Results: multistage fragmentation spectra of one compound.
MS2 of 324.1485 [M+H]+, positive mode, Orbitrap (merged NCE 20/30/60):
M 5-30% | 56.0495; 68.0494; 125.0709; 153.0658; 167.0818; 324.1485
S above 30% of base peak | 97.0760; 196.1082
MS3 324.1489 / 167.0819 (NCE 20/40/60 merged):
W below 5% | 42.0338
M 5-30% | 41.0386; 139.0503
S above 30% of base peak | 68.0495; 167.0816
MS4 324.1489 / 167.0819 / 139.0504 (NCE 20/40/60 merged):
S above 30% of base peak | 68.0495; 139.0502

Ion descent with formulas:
C14H22N5O2S+, minus C6H11N3S gives C8H11N2O2+, minus C2H4 gives C6H7N2O2+
Elemental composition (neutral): C14H21N5O2S
Please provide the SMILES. CCN1C(=O)C2CN(Cc3nc(C(C)C)ns3)CCN2C1=O
